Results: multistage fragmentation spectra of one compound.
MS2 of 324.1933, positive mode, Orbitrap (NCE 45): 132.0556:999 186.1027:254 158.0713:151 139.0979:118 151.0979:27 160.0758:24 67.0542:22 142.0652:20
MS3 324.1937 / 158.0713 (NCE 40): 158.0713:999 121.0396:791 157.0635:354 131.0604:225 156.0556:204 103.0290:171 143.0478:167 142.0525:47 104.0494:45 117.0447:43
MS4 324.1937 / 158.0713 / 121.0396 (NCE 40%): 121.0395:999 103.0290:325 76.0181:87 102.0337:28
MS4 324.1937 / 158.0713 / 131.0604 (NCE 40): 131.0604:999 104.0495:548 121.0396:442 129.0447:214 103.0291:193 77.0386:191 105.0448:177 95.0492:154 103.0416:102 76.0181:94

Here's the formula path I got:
C17H22N7+, minus C8H14N4 gives C9H8N3+, minus CHN gives C8H7N2+
- Ion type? [M+H]+
- Give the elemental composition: C17H21N7
- Report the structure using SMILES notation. c1c(C#N)ccnc1N1CCC(Nc2cc(N(C)C)ncn2)CC1
- Best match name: 2-(4-{[6-(dimethylamino)pyrimidin-4-yl]amino}piperidin-1-yl)pyridine-4-carbonitrile
